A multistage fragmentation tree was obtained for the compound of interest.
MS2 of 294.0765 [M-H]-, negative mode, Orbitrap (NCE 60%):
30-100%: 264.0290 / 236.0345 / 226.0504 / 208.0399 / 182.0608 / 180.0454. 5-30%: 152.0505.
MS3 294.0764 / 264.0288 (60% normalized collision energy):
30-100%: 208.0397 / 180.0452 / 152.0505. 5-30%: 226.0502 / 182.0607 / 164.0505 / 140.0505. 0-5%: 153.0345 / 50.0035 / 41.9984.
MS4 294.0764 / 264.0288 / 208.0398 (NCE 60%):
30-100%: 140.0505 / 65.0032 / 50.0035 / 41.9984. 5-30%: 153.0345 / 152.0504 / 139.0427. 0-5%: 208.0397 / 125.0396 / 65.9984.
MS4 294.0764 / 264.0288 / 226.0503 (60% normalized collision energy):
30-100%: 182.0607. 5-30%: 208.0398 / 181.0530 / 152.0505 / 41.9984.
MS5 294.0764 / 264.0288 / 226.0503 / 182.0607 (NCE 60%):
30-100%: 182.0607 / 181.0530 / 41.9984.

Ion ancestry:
C17H12NO4-, minus C2H6 gives C15H6NO4-, minus C2O2 gives C13H6NO2-
Formula:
C17H13NO4
Assign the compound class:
Alkaloids and derivatives / Aristolactams
Which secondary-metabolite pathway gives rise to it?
Alkaloids / Tyrosine alkaloids / Aporphine alkaloids
Annotation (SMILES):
COc1c(OC)c(O)c2c3c(cc4ccccc42)NC(=O)c13
State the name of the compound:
Piperolactam D
Which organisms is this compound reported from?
Piper kadsura, Piper caninum and 3 more
